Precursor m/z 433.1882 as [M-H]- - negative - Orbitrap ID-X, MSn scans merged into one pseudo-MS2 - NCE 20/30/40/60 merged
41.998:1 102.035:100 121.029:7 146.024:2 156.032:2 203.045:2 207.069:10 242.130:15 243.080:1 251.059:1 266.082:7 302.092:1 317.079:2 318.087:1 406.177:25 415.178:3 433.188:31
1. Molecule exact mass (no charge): 434.1954
2. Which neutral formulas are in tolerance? C24H26N4O4 (+0.2 ppm), C16H27F5N4O4 (+0.5 ppm), C21H32F2O5S (+3.7 ppm); 78 CHNOPSFCl formulas within 5 ppm
3. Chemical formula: C24H26N4O4
4. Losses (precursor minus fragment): CHN (hydrogen cyanide) to 406.177
5. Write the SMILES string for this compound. COC(=O)c1ccc(C(=O)NCc2nn(CCN3CCCC3)c(=O)c3ccccc23)cc1
